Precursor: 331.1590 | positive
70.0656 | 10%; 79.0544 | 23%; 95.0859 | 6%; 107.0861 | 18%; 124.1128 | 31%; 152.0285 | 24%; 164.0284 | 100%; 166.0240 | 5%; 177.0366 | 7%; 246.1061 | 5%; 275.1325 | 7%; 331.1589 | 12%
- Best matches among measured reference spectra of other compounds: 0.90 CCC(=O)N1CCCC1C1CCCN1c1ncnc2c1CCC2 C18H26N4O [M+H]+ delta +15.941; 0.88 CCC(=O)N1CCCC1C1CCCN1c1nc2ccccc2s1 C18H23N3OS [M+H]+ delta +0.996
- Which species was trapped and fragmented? [M+H]+
- State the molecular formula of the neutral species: C17H22N4OS
- Tentative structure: CCC(=O)N1CCCC1C1CCCN1c1ncnc2ccsc12
- MS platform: Bruker timsTOF Pro 2
- Which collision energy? 40 eV
- CCS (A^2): 172.0
